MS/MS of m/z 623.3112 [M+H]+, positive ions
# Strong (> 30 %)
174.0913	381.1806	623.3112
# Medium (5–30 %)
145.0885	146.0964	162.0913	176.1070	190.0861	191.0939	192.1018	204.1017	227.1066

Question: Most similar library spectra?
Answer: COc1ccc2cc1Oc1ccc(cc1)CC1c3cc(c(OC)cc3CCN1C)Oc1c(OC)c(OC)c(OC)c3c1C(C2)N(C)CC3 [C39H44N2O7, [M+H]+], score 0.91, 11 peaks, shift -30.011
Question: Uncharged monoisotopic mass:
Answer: 622.3043
Question: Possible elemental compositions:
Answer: C25H49F2N2O11P (-0.4 ppm), C38H42N2O6 (-0.6 ppm), C23H41ClF6N10O (-2.9 ppm), C28H51ClF4N2O2S2 (+3.6 ppm); 266 CHNOPSFCl formulas within 5 ppm
Question: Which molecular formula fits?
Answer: C38H42N2O6
Question: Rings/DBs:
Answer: 19
Question: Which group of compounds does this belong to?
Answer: Lignans, neolignans and related compounds
Question: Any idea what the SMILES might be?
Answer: COc1ccc2cc1Oc1ccc(cc1)CC1c3cc(c(OC)cc3CCN1C)Oc1c(OC)c(OC)cc3c1C(C2)N(C)CC3
Question: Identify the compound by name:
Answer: tetrandrine
Question: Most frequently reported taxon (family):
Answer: Menispermaceae
Question: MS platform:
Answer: Orbitrap ID-X, MSn scans merged into one pseudo-MS2
Question: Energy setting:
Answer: merged NCE 20/40/45/60
